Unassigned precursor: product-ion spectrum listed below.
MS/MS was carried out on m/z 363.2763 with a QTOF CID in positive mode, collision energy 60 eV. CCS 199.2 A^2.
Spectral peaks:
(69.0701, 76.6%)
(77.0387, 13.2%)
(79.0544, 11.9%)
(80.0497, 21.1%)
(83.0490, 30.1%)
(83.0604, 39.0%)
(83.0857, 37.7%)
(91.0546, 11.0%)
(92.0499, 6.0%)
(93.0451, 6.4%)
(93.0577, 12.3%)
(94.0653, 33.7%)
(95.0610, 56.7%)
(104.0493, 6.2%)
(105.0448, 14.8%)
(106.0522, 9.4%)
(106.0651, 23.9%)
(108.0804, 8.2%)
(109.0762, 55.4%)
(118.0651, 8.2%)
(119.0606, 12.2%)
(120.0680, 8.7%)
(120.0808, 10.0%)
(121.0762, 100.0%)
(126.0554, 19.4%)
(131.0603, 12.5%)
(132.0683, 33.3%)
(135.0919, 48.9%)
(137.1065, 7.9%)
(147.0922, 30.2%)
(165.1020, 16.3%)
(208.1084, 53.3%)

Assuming [M+H]+, subtracting the adduct gives 363.2763 - 1.0073 = 362.2690 Da for the neutral.
Note: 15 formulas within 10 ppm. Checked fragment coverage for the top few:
C20H34N4O2 +2.3 ppm, 100%
C13H31FN10O +6.6 ppm, 59%
C15H32F2N8 -7.7 ppm, 55%
C25H34N2 -8.8 ppm, 86%
C16H30N10 +9.8 ppm, 91%
For C20H34N4O2, m/z 208.1084 corresponds to C10H14N3O2+; C16H30N10 offers no such fragment.
Best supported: C20H34N4O2, mass error +2.3 ppm, RDBE 6.
Consistent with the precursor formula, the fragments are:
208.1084 C10H14N3O2+, loss of C10H21N
135.0919 C8H11N2+, loss of C12H24N2O2
121.0762 C7H9N2+, loss of C13H26N2O2
109.0762 C6H9N2+, loss of C14H26N2O2
95.0610 C5H7N2+, loss of C15H28N2O2
83.0604 C4H7N2+, loss of C16H28N2O2
69.0701 C5H9+, loss of C15H26N4O2
Give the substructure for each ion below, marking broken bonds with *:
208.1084 *C(=O)NC1CCOC(c2ccnn2C)C1
109.0762 *CC(*)c1ccnn1C
95.0610 *C(*)c1ccnn1C
83.0604 *c1ccnn1C
Conclusion: 3-(2-tert-butylcyclopentyl)-3-methyl-1-[2-(1-methyl-1H-pyrazol-5-yl)oxan-4-yl]urea, C20H34N4O2, CN(C(=O)NC1CCOC(c2ccnn2C)C1)C1CCCC1C(C)(C)C.
